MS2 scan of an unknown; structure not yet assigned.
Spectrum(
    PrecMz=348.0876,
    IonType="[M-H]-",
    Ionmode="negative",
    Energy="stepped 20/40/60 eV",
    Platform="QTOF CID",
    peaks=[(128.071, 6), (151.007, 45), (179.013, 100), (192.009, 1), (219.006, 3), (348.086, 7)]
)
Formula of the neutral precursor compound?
C15H16ClN5O3
Can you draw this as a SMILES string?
O=C(O)C1CCCCN1C(=O)Cn1nnc(-c2ccc(Cl)cc2)n1
